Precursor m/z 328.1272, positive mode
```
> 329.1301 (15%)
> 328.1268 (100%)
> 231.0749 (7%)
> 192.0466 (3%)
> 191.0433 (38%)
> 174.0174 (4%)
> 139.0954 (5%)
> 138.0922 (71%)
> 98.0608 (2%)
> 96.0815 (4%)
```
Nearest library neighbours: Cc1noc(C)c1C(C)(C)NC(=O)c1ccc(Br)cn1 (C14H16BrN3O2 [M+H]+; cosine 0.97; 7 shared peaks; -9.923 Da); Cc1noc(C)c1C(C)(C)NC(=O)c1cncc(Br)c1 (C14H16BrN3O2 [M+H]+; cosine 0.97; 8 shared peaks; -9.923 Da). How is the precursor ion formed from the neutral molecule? [M+H]+. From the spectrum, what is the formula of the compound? C15H16F3N3O2. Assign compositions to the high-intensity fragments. 231.0749 C10H10F3N2O+; 191.0433 C7H6F3N2O+; 96.0815 C6H10N+. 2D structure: Cc1noc(C)c1C(C)(C)NC(=O)c1ccc(C(F)(F)F)nc1. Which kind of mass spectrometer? Bruker timsTOF Pro 2. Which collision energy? 20 eV. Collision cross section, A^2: 178.2.
